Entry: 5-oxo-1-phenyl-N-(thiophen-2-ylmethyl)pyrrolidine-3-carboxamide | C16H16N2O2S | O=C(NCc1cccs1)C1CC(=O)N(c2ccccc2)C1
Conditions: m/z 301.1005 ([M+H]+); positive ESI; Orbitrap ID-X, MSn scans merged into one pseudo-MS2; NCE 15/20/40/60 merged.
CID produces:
301.1005=22 | 217.0972=12 | 106.0649=22 | 97.0104=100 | 77.0384=4 | 53.0385=29 | 51.0229=6 | 44.9794=15
